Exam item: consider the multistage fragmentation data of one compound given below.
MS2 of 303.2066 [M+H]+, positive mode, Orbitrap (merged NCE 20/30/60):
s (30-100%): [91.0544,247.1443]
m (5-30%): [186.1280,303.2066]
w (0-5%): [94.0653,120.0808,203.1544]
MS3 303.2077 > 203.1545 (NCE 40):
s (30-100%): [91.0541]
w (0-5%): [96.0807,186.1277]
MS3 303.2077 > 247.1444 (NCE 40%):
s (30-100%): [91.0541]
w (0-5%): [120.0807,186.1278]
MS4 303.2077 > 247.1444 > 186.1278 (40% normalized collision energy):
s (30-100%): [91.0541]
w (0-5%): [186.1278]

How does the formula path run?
C18H27N2O2+ -(C5H8O2)-> C13H19N2+
C18H27N2O2+ -(C4H8)-> C14H19N2O2+ -(CH3NO2)-> C13H16N+
FORMULA: C18H26N2O2
SMILES: CC(C)(C)OC(=O)NC1CN(Cc2ccccc2)CC12CC2
